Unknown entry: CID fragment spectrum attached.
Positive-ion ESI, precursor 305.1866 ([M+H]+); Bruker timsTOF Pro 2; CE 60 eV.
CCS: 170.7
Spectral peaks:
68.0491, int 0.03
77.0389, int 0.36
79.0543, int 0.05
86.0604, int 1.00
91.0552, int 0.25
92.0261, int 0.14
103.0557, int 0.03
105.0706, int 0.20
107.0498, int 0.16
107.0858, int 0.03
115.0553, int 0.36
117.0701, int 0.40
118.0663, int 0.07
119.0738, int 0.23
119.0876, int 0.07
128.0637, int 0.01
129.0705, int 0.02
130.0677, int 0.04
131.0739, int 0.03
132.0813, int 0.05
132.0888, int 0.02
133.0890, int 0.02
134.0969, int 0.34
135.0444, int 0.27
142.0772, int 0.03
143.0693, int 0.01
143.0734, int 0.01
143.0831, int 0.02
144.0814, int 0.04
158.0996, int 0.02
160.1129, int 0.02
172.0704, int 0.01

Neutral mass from [M+H]+: 305.1866 - 1.0073 = 304.1793 Da.
Formula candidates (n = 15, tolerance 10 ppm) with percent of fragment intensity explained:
C10H24N8OS -0.2 ppm, 74%
C17H24N2O3 +2.1 ppm, 98%
C15H21FN6 -6.1 ppm, 91%
C10H21FN8O2 +7.1 ppm, 72%
C12H22F2N6O -9.8 ppm, 78%
For C17H24N2O3, m/z 135.0444 corresponds to C8H7O2+; C15H21FN6 offers no such fragment.
Top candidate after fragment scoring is C17H24N2O3 at +2.1 ppm with RDBE 7.
Subformula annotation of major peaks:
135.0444 C8H7O2+, loss of C9H18N2O
134.0969 C9H12N+, loss of C8H13NO3
117.0701 C9H9+, loss of C8H16N2O3
115.0553 C9H7+, loss of C8H18N2O3
91.0552 C7H7+, loss of C10H18N2O3; benzyl/tropylium
86.0604 C4H8NO+, loss of C13H17NO2
77.0389 C6H5+, loss of C11H20N2O3; phenyl
Formula C17H24N2O3 - structure c1ccc(C2CN(C(=O)C3CNCCO3)C(C)CO2)c(C)c1.
